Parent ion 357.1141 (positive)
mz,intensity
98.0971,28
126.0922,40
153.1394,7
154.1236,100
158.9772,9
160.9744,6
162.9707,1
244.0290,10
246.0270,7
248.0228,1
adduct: [M+H]+
candidate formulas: C10H22Cl2N8S (+0.9 ppm), C13H14F6N4O (-1.0 ppm), C17H22Cl2N2O2 (+2.8 ppm), C14H26Cl2N2O2S (-6.7 ppm), C18H17ClN4O2 (+7.9 ppm); 109 CHNOPSFCl formulas within 10 ppm
formula: C17H22Cl2N2O2
fragments: 154.1236 C9H16NO+, 126.0922 C7H12NO+, 98.0971 C6H12N+
rdbe: 7
smiles: O=C(Cc1ccc(Cl)c(Cl)c1)NCCCN1CCCCCC1=O
instrument: Bruker timsTOF Pro 2
collision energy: 40 eV
ccs: 187.4
